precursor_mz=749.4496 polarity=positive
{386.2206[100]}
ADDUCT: [2M+Na]+
FORMULA: C23H29N3O
INSTRUMENT: Bruker timsTOF Pro 2
COLLISION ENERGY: 20 eV
CCS: 250.7
